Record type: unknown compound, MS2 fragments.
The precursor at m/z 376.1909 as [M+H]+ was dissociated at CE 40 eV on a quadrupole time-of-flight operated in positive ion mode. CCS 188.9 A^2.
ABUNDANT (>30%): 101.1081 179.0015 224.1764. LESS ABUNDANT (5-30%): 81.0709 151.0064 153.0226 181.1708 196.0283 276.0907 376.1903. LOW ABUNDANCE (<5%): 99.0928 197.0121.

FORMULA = C19H26ClN5O
SMILES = CN1CCN(C2CCC(NC(=O)c3ncc4cc(Cl)ccn34)CC2)CC1
